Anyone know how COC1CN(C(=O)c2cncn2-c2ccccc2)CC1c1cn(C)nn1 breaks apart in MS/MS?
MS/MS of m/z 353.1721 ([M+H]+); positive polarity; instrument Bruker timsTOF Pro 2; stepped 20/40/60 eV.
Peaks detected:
{"x": [89.039, 116.050, 143.061, 144.068, 145.076, 171.056, 173.072, 200.082, 209.104, 240.114, 244.109, 353.172],
 "abundance": [3, 33, 10, 6, 4, 100, 14, 4, 20, 11, 6, 93],
 "assignment": ["", "", "C9H7N2+", "C9H8N2+", "C9H9N2+", "C10H7N2O+", "C10H9N2O+", "C11H10N3O+", "C9H13N4O2+", "C14H14N3O+", "C13H14N3O2+", "C18H21N6O2+"]}
